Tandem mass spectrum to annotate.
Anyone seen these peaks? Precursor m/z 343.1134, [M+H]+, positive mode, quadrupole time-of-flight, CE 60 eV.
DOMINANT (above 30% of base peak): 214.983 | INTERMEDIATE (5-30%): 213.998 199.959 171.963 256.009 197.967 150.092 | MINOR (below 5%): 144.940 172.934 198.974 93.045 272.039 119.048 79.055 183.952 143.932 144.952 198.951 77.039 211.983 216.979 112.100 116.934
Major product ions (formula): 256.009 C9H11BrN3O+, 214.983 C7H8BrN2O+, 213.998 C7H9BrN3+, 199.959 C6H5BrN2O+, 171.963 C5H5BrN2+. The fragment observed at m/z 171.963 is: C5H5BrN2+. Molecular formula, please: C14H23BrN4O. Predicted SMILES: CC(C)c1n[nH]c(C(=O)N2CCN(C)C(C)C2C)c1Br. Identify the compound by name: 1-[4-bromo-3-(propan-2-yl)-1H-pyrazole-5-carbonyl]-2,3,4-trimethylpiperazine.
